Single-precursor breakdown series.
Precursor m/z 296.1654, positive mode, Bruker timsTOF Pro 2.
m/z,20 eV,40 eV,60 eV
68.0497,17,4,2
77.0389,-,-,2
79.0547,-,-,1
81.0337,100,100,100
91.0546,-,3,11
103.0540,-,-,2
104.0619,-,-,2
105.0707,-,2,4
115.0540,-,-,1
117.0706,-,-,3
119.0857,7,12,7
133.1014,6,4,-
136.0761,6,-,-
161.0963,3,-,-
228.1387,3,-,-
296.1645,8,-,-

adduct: [M+H]+
fragments: 119.0857 C9H11+, 91.0546 C7H7+, 81.0337 C5H5O+, 68.0497 C4H6N+
formula: C19H21NO2
smiles: C#CCN(Cc1ccco1)C(=O)CCc1ccc(CC)cc1
name: 3-(4-ethylphenyl)-N-[(furan-2-yl)methyl]-N-(prop-2-yn-1-yl)propanamide
